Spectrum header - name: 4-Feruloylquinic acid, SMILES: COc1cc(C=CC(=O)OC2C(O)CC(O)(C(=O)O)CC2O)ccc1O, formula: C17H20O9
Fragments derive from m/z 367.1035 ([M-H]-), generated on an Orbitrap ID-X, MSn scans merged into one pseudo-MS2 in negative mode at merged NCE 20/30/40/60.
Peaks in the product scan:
41.003=3%(C2HO-)  43.019=5%(C2H3O-)  59.014=4%(C2H3O2-)  65.040=8%(C5H5-)  67.019=11%(C4H3O-)  69.034=4%(C4H5O-)  71.014=3%(C3H3O2-)  89.040=12%(C7H5-)  93.035=100%(C6H5O-)  111.045=6%(C6H7O2-)  117.035=5%(C8H5O-)  134.037=43%(C8H6O2-)  137.024=6%(C7H5O3-)  149.061=3%(C9H9O2-)  173.045=73%(C7H9O5-)  193.050=8%(C10H9O4-)
